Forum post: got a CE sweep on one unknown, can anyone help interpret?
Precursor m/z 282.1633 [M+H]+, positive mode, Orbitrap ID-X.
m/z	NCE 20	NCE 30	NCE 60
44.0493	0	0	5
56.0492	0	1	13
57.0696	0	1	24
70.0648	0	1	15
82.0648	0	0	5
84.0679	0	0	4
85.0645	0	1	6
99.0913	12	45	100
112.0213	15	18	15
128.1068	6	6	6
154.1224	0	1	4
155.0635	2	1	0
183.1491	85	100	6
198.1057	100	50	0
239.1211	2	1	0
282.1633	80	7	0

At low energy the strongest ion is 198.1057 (C9H16N3S+), but at high energy 99.0913 (C5H11N2+) outgrows it.
1. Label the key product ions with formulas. 198.1057 C9H16N3S+; 183.1491 C10H19N2O+; 112.0213 C5H6NS+; 99.0913 C5H11N2+; 70.0648 C4H8N+; 57.0696 C4H9+; 56.0492 C3H6N+
2. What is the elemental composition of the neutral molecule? C14H23N3OS
3. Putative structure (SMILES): CCCCC(=O)N1CCN(Cc2nc(C)cs2)CC1
